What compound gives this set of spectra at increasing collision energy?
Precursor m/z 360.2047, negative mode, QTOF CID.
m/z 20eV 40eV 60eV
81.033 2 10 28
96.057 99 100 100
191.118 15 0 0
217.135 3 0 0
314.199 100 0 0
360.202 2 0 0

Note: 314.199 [C17H24N5O-] is the top peak at low CE, replaced by 96.057 [C4H6N3-] once the energy is high.
ADDUCT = [M+HCOO]-
FRAGMENTS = 314.199 C17H24N5O-, 191.118 C11H15N2O-, 96.057 C4H6N3-
FORMULA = C17H25N5O
SMILES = c1(C)cc(C)c(CNC(=O)NCCn2cnnc2CC)c(C)c1
